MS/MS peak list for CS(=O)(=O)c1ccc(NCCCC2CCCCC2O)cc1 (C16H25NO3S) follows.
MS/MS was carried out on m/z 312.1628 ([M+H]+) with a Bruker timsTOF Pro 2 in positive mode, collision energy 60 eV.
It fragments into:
Big peaks, above 30% of base peak: [105.058 [C7H7N+], 93.058 [C6H7N+], 81.070 [C6H9+], 79.055 [C6H7+]]
Mid-size peaks, 5-30%: [184.044 [C8H10NO2S+], 104.050 [C7H6N+], 95.086 [C7H11+], 77.039 [C6H5+]]
Collision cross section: 182.9
